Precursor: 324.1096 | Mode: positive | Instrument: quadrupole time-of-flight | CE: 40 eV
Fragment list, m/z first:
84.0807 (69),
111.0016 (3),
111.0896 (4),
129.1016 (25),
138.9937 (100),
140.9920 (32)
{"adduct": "[M+H]+", "neutral_mass": "323.1037", "precursor_ion": "C15H19ClN3O3+", "fragments": "138.9937 C7H4ClO+, 129.1016 C6H13N2O+, 84.0807 C5H10N+", "formula": "C15H18ClN3O3", "rdbe": "8", "groups": "amide, lactam, benzene ring, aryl chloride", "smiles": "O=C(CNC(=O)c1ccccc1Cl)NC1CCCCNC1=O", "name": "2-[(2-chlorophenyl)formamido]-N-(2-oxoazepan-3-yl)acetamide"}
